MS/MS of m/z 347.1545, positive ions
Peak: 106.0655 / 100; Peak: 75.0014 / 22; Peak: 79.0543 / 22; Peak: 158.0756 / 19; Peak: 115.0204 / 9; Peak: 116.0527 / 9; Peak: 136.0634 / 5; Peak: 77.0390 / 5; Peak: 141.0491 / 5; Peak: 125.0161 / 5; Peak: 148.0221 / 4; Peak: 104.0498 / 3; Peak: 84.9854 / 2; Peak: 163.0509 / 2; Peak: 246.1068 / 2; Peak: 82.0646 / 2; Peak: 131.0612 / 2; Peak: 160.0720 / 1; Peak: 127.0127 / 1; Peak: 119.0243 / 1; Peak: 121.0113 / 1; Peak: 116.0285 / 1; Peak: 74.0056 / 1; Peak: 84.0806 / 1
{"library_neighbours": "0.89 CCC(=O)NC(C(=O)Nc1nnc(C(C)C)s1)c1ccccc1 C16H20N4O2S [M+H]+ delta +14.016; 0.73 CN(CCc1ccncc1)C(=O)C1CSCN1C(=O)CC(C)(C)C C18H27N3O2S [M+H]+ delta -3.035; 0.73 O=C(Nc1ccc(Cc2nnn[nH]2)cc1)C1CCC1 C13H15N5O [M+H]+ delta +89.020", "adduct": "[M+H]+", "formula": "C17H22N4O2S", "fragments": "158.0756 C6H12N3S+; 141.0491 C6H9N2S+; 106.0655 C7H8N+; 79.0543 C6H7+; 77.0390 C6H5+", "smiles": "CCC(=O)NC(C(=O)Nc1nnc(CC(C)C)s1)c1ccccc1", "instrument": "Bruker timsTOF Pro 2", "collision_energy": "60 eV", "ccs": "188.6"}
